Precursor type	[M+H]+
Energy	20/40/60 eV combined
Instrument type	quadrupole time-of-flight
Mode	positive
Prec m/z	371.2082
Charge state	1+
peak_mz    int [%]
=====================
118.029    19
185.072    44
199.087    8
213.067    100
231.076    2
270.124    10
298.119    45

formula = C20H26N4O3
groups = amide, benzene ring, pyrimidine
smiles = C(C(=O)NC(C)(C)C)N(CC)C(=O)c1ccc2c(=O)n3c(nc2c1)CCC3
